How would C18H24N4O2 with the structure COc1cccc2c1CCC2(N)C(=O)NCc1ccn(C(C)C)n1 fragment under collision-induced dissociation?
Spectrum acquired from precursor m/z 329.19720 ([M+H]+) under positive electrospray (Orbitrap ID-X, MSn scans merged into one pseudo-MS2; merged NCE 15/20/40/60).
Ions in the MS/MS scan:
54.03382 4%,
81.04474 100%,
115.05439 10%,
123.09163 82%,
133.06501 12%,
145.06507 17%,
173.05987 10%,
198.09138 4%,
225.10236 20%,
253.09715 16%,
295.14423 7%,
312.17073 59%
